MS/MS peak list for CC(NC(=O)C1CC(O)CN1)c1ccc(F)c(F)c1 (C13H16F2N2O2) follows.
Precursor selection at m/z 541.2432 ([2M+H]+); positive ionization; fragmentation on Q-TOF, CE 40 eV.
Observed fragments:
dominant	271.125
intermediate	86.060,141.051
minor	27.012
Collision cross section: 211.0
